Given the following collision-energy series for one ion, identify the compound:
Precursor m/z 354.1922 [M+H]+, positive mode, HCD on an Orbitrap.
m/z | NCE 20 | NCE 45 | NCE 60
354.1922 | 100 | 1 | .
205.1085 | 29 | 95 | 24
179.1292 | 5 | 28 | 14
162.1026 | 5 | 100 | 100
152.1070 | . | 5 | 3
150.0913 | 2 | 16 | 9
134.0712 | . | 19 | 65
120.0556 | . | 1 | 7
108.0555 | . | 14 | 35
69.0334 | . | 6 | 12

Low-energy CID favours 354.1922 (C19H24N5O2+), whereas high-energy CID favours 162.1026 (C9H12N3+).
Formula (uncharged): C19H23N5O2
Canonical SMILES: O=C(NC1CCCN(c2cccnn2)C1)C1CCOC1c1cccnc1
